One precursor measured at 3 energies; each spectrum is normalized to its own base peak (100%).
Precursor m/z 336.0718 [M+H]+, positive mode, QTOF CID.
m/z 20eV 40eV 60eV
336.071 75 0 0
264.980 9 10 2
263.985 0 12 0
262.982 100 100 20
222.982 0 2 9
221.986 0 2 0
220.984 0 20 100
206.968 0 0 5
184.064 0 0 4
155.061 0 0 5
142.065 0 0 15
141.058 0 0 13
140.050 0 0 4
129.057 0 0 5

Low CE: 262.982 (C11H8BrN2O+) most intense. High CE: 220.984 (C10H8BrN+) most intense.
{"fragments": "262.982 C11H8BrN2O+; 220.984 C10H8BrN+; 142.065 C10H8N+; 141.058 C10H7N+", "formula": "C15H18BrN3O", "smiles": "c1(CNC(=O)N(C)C(C)C)cc2cccnc2cc1Br", "name": "1-[(7-bromoquinolin-6-yl)methyl]-3-methyl-3-(propan-2-yl)urea"}
